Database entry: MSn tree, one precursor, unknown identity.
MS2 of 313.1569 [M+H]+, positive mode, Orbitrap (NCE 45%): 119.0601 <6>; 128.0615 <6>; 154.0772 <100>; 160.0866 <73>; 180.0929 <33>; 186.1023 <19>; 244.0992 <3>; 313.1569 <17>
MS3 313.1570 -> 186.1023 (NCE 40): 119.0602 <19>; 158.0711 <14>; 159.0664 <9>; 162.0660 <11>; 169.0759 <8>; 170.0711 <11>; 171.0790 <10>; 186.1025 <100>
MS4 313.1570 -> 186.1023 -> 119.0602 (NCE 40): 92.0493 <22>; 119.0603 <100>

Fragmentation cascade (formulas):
C16H18FN6+ -(C5H6FN3)-> C11H12N3+ -(C4H5N)-> C7H7N2+
Candidate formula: C16H17FN6. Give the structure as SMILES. Cc1ncnc(N2CCN(c3nc4ccccc4[nH]3)CC2)c1F.
